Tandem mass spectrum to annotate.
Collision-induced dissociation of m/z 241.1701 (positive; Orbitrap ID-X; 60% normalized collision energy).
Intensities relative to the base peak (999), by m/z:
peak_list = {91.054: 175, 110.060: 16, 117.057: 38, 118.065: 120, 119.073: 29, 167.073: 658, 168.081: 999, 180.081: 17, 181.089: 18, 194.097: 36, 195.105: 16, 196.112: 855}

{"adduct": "[M+H]+", "formula": "C16H20N2", "smiles": "CN(C)CCC(c1ccccc1)c1ccccn1"}
